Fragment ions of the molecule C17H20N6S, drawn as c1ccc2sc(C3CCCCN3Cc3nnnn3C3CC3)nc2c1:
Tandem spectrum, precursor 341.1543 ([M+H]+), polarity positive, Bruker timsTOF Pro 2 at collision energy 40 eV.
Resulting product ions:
80.050: 6.6% C5H6N+ / 82.066: 13.9% C5H8N+ / 95.061: 23.9% / 96.081: 27.0% C6H10N+ / 123.092: 21.6% / 136.022: 17.8% C7H6NS+ / 150.038: 8.1% C8H8NS+ / 162.038: 16.8% C9H8NS+ / 173.030: 5.1% C10H7NS+ / 186.038: 9.5% C11H8NS+ / 188.054: 23.6% C11H10NS+ / 199.045: 7.0% C12H9NS+ / 200.053: 9.0% C12H10NS+ / 202.069: 53.1% C12H12NS+ / 214.069: 63.4% C13H12NS+ / 231.096: 100.0% C13H15N2S+
Collision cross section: 177.5
